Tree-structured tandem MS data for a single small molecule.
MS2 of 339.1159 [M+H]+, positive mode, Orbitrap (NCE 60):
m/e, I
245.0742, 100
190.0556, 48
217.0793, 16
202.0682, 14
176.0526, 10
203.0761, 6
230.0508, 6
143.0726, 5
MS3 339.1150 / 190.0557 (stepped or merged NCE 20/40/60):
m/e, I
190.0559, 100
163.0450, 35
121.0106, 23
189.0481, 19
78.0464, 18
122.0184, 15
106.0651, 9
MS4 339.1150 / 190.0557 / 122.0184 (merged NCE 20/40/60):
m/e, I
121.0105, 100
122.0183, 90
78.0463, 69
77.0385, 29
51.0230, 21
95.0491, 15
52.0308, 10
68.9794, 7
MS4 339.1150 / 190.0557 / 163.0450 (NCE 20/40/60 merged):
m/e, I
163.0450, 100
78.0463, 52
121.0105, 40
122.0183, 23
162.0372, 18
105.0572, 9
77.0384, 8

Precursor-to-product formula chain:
C19H19N2O2S+, minus C9H9O2 gives C10H10N2S+, minus CHN gives C9H9NS+
formula: C19H18N2O2S
smiles: Cc1nc(-c2ccc(NC(=O)C(C)Oc3ccccc3)cc2)cs1
